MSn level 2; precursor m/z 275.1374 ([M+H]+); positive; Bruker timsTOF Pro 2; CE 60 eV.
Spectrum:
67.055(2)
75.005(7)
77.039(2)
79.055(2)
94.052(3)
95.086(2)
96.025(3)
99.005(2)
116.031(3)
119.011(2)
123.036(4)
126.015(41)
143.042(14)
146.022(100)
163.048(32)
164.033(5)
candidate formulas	C9H19N6O2P (-2.1 ppm), C13H17F3N2O (+3.0 ppm), C15H18N2O3 (-5.9 ppm); 20 CHNOPSFCl formulas within 10 ppm
formula	C13H17F3N2O
fragments	163.048 C6H6F3N2+; 146.022 C6H3F3N+; 126.015 C6H2F2N+
smiles	CC(Nc1ccc(C(F)(F)F)cn1)C1CCOCC1
name	N-[1-(oxan-4-yl)ethyl]-5-(trifluoromethyl)pyridin-2-amine
